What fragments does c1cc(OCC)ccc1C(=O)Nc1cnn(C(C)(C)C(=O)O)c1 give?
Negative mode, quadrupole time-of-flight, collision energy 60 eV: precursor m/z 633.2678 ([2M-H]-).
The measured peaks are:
high, above 30% of base peak at m/z 230.093 [C12H12N3O2-],245.130.
mid, 5-30% at m/z 188.068,226.060 [C12H8N3O2-],228.076 [C12H10N3O2-],256.109 [C14H14N3O2-],316.132 [C16H18N3O4-].
Collision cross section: 251.4
